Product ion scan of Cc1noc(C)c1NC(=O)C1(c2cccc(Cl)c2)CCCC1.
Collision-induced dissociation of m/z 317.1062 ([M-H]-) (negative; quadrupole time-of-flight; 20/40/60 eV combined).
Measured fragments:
123.019 | 18 C5H3N2O2- / 138.043 | 100 C6H6N2O2- / 179.063 | 63 C11H12Cl- / 180.023 | 11 C9H7ClNO- / 198.092 | 9 / 207.009 | 3 / 234.070 | 20 / 261.057 | 76 C14H12ClNO2- / 276.080 | 31 C15H15ClNO2- / 317.107 | 45 C17H18ClN2O2-
CCS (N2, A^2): 175.1
